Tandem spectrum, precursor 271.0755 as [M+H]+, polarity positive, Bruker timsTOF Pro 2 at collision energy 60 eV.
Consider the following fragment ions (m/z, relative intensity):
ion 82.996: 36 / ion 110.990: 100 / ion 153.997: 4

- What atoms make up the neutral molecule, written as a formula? C11H14N2O4S
- Deduced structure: CCCN(CC(=O)O)C(=O)c1ccc(C(N)=O)s1
- Which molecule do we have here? 2-[1-(5-carbamoylthiophen-2-yl)-N-propylformamido]acetic acid
